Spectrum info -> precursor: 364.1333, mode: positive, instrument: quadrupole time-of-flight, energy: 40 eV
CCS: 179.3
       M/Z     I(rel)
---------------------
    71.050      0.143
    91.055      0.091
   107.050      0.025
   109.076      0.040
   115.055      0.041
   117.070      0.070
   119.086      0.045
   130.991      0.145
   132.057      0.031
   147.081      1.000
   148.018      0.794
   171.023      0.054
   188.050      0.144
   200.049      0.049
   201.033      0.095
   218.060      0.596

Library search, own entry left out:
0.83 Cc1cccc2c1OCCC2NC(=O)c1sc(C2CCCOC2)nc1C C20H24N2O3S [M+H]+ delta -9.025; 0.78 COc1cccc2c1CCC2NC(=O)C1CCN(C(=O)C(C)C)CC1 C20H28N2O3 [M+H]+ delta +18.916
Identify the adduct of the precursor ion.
[M+H]+
Which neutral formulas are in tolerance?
C17H21N3O4S (+2.1 ppm), C14H28ClF2NOS2 (-2.4 ppm), C20H18ClN5 (+2.6 ppm), C16H26ClNO4S (-3.0 ppm); 94 CHNOPSFCl formulas within 10 ppm
Assigned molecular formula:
C17H21N3O4S
Best-matching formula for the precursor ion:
C17H22N3O4S+
What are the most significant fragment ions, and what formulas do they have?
147.081 C10H11O+, 130.991 C3H3N2O2S+, 117.070 C9H9+, 91.055 C7H7+, 71.050 C4H7O+
Do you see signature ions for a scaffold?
91.055 = benzyl/tropylium
Substructure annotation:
methoxy; sulfonamide; benzene ring; pyrazole
Write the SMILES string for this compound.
S(=O)(=O)(NC1CCc2c(OC)cccc21)c1cnn(C2CCOC2)c1
